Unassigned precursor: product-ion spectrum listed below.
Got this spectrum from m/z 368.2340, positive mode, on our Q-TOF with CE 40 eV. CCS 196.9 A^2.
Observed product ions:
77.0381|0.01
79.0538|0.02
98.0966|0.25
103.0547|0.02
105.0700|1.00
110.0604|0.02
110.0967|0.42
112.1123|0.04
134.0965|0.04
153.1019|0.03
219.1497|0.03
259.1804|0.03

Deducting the [M+H]+ adduct from the precursor gives 368.2340 - 1.0073 = 367.2267 Da.
Formula: C22H29N3O2, +2.0 ppm, RDBE 10 (one of 33 candidates at 10 ppm).
Fragment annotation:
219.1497 C13H19N2O+, loss of C9H11NO
134.0965 C9H12N+, loss of C13H18N2O2
112.1123 C7H14N+, loss of C15H16N2O2
110.0967 C7H12N+, loss of C15H18N2O2
105.0700 C8H9+, loss of C14H21N3O2
98.0966 C6H12N+, loss of C16H18N2O2
Assign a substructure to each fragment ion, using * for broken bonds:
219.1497 *C(C)N1CCC(Oc2ccncc2C)CC1
112.1123 *C1CCN(C(*)C)CC1
110.0967 *C1CCN(C(*)C)CC1
105.0700 *Cc1ccccc1C
Annotation: Cc1ccccc1CNC(=O)C(C)N1CCC(Oc2ccncc2C)CC1, C22H29N3O2
Exact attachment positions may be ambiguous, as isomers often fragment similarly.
